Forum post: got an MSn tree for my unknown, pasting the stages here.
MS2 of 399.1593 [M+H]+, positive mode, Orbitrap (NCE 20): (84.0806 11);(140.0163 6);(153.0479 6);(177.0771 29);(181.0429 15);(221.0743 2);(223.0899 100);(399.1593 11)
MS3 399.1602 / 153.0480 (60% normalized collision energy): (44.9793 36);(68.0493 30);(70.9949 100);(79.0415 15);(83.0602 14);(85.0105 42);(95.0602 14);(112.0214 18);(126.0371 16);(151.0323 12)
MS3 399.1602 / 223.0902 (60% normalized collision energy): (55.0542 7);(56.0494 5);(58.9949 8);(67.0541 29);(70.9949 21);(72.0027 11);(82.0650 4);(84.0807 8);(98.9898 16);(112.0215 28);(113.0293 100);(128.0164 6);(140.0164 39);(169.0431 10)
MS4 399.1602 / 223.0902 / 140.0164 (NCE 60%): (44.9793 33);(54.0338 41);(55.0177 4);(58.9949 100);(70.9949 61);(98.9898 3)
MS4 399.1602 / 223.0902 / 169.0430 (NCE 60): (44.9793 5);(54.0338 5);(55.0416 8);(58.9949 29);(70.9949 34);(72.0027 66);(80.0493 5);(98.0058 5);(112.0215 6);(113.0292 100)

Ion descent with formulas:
C19H23N6O2S+, minus C12H14N4O2 gives C7H9N2S+
C19H23N6O2S+, minus C8H8N4O gives C11H15N2OS+, minus C5H9N gives C6H6NOS+
C19H23N6O2S+, minus C8H8N4O gives C11H15N2OS+, minus C4H6 gives C7H9N2OS+
1. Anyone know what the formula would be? C19H22N6O2S
2. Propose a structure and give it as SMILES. n1cc(-c2cnn(C)c2)cnc1OC1CCN(C(=O)Cc2cnc(C)s2)CC1
